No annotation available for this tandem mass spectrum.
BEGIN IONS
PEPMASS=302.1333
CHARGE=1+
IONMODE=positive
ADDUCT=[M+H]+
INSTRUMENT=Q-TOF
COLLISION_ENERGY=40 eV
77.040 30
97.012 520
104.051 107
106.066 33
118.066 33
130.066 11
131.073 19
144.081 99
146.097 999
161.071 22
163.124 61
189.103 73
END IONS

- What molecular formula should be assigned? C16H19N3OS
- SMILES: O=C(NCc1cccs1)NC1CCN(c2ccccc2)C1
- Give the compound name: 1-(1-phenylpyrrolidin-3-yl)-3-[(thiophen-2-yl)methyl]urea
